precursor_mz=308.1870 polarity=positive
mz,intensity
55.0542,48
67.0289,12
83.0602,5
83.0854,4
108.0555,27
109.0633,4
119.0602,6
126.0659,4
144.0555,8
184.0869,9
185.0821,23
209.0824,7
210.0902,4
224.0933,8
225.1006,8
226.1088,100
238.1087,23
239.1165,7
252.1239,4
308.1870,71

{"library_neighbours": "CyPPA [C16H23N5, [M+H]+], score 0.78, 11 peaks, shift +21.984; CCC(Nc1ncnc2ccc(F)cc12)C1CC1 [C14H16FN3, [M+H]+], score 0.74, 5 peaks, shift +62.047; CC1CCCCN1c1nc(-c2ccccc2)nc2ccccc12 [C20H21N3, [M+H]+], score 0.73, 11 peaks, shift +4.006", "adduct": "[M+H]+", "candidate_formulas": "C18H21N5 (+0.1 ppm), C14H26FNO5 (+0.7 ppm), C15H22FN5O (-3.6 ppm); 7 CHNOPSFCl formulas within 5 ppm", "formula": "C18H21N5", "fragments": "226.1088 C12H12N5+; 185.0821 C10H9N4+; 55.0542 C4H7+", "groups": "benzene ring; piperidine; pyrimidine", "smiles": "Cc1cc(N2CCCCC2C)n2nc(-c3ccccc3)nc2n1", "name": "2-METHYL-1-{5-METHYL-2-PHENYL-[1,2,4]TRIAZOLO[1,5-A]PYRIMIDIN-7-YL}PIPERIDINE", "instrument": "Orbitrap ID-X", "collision_energy": "NCE 60"}
